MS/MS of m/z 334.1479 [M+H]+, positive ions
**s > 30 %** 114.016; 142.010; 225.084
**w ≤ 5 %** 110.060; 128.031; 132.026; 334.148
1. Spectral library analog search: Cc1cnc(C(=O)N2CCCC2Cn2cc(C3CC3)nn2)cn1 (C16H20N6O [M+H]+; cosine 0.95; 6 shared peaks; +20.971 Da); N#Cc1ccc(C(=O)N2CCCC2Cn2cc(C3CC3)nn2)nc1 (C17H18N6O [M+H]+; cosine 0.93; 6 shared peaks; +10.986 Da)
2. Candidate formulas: C16H17F2N5O (+1.5 ppm), C12H22F3NO6 (+2.1 ppm), C15H27NO3S2 (-7.8 ppm), C9H22F2N5O4P (+8.6 ppm), C18H20FNO4 (+9.0 ppm); 46 CHNOPSFCl formulas within 10 ppm
3. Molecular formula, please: C16H17F2N5O
4. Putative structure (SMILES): O=C(c1ncc(F)cc1F)N1CCCC1Cn1cc(C2CC2)nn1
5. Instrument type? Bruker timsTOF Pro 2
6. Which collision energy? 20/40/60 eV combined
7. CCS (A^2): 172.6
